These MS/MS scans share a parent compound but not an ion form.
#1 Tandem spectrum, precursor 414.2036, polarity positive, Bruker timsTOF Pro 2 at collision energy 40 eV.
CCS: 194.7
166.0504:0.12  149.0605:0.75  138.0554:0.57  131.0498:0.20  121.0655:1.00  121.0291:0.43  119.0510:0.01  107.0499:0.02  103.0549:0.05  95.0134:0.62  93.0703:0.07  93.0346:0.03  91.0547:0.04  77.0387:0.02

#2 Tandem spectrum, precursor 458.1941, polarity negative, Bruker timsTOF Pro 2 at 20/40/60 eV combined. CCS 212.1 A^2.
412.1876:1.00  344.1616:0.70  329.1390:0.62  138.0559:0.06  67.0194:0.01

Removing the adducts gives 413.1963 from 414.2036 as [M+H]+, 413.1959 from 458.1941 as [M+HCOO]-.
1. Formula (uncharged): C22H27N3O5
2. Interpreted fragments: from the [M+H]+ precursor, 149.0605 C9H9O2+, 138.0554 C7H8NO2+, 121.0655 C8H9O+, 121.0291 C7H5O2+, 95.0134 C5H3O2+
3. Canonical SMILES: C(=O)(c1ccccc1OCC)N1CCC(NC(=O)CN(C)C(=O)c2ccco2)CC1
